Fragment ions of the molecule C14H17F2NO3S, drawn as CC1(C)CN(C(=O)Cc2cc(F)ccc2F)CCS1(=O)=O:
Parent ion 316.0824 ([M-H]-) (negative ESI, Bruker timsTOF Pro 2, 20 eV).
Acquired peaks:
127.036 999
134.043 42
176.051 34
176.053 34
196.058 500
224.088 647
316.086 174
CCS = 169.1
